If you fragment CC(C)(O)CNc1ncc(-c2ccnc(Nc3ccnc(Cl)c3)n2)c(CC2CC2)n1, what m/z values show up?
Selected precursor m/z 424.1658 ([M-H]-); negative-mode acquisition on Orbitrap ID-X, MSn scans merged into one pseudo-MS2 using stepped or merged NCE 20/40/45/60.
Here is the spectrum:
s [30-100%]: 152.002 424.164 [C21H23ClN7O-]
m [5-30%]: 89.014 [C5HN2-] 113.072 116.025 127.007 [C5H4ClN2-] 283.075 366.123 [C18H17ClN7-]
w [0-5%]: 41.014 91.030 [C5H3N2-] 310.062 [C14H9ClN7-] 310.085 311.068 322.060 [C15H9ClN7-] 339.111
